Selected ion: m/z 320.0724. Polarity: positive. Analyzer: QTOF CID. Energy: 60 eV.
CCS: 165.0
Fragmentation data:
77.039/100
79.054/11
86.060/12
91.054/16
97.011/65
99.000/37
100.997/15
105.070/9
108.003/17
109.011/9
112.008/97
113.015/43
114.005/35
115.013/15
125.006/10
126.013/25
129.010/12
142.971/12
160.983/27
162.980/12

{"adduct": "[M+H]+", "precursor_ion": "C13H19ClNO4S+", "fragments": "160.983 C6H6ClOS+, 113.015 C6H6Cl+, 91.054 C7H7+, 86.060 C4H8NO+, 77.039 C6H5+", "diagnostic_ions": "77.039 = phenyl", "formula": "C13H18ClNO4S", "rdbe": "5", "smiles": "CCOc1cc(C)c(Cl)cc1S(=O)(=O)N1CCOCC1"}
